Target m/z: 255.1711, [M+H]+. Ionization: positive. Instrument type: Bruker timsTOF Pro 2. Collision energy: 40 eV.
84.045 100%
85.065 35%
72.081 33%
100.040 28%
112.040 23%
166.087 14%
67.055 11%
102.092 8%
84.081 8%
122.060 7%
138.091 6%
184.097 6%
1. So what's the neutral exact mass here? 254.1630
2. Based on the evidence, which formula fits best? C13H22N2O3
3. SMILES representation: O=C(NCC1CCCO1)C1CC(=O)N(C(C)C)C1
